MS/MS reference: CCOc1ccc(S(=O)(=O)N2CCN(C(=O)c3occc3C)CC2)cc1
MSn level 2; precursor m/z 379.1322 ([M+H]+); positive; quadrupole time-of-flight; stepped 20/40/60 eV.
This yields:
{"masses": [77.039, 91.055, 109.029, 121.065, 137.060, 149.063, 185.028, 193.098, 297.091, 379.133], "heights": [30, 23, 1000, 78, 32, 173, 204, 41, 252, 397], "ann": ["C6H5+", "C7H7+", "C6H5O2+", "C8H9O+", "C8H9O2+", "", "C8H9O3S+", "C10H13N2O2+", "C13H17N2O4S+", "C18H23N2O5S+"]}
